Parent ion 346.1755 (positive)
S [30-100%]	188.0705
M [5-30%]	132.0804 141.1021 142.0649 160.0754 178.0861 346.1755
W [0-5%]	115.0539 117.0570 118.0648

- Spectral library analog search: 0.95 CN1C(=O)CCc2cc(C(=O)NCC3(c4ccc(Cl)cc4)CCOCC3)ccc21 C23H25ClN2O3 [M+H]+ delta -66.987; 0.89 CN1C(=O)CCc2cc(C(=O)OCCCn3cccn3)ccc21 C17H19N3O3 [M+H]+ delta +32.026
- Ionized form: [M+H]+
- Exact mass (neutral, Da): 345.1689
- Possible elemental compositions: C13H24ClN7O2 (+0.6 ppm), C18H23N3O4 (-1.8 ppm), C18H26ClF2NO (+3.3 ppm), C17H26F2NO2P (+3.8 ppm); 22 CHNOPSFCl formulas within 5 ppm
- Provide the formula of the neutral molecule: C18H23N3O4
- Which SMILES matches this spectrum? CC(=O)NCC1CN(C(=O)c2ccc3c(c2)CCC(=O)N3C)CCO1
- Which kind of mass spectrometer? Orbitrap ID-X
- Collision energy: NCE 15/20/60 merged
